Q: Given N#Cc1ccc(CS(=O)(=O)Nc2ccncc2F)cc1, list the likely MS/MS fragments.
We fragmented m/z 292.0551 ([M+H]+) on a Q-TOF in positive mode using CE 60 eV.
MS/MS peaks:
- strong, over 30%: 89.0388, 116.0498
- medium, 5 to 30%: 85.0322, 90.0340
- weak, up to 5%: 63.0231, 112.0432, 113.0500
Ion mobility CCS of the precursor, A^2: 161.8
